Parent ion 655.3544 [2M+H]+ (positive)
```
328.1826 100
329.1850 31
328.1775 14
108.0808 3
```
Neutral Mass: 327.1747
Formula: C19H22FN3O
Smiles: Cc1cc(C(=O)N2CCN(C(C)c3cccnc3)CC2)ccc1F
Instrument: Bruker timsTOF Pro 2
Collision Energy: 20 eV
Ccs: 259.3
